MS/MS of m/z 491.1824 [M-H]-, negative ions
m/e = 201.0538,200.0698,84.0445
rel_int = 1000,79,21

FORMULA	C27H28N2O7
RDBE	15
SMILES	c1ccccc1CC(NC(=O)COc1ccc2c3c(c(=O)oc2c1)CCC3)C(=O)NCCCC(=O)O
INSTRUMENT	Orbitrap ID-X
COLLISION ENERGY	NCE 60%
